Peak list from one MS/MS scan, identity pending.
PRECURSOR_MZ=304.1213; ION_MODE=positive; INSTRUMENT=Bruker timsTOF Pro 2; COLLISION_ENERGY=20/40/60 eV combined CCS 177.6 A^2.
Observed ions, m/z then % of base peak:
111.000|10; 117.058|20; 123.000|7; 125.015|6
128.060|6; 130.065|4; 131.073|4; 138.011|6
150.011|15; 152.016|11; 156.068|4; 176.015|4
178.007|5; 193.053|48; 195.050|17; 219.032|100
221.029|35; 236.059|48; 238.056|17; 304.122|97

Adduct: [M+H]+
Formula: C16H18ClN3O
Smiles: Cc1nn(-c2ccc(Cl)cc2)cc1C(=O)NC1CCCC1
